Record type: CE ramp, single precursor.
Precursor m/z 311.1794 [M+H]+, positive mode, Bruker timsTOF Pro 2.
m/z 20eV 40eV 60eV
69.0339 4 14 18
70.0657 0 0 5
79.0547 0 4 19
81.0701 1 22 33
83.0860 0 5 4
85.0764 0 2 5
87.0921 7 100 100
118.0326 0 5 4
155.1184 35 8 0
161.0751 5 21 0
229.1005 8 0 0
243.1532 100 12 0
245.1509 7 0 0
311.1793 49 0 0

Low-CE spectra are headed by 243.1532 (C12H23N2OS+); high-CE spectra are headed by 87.0921 (C4H11N2+).
Annotated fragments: 243.1532 C12H23N2OS+, 161.0751 C6H13N2OS+, 155.1184 C8H15N2O+, 87.0921 C4H11N2+, 81.0701 C6H9+, 69.0339 C4H5O+. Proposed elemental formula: C16H26N2O2S. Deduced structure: N1(C(=O)CSCC2CCCC2)CCN(C(=O)C2CC2)CC1.
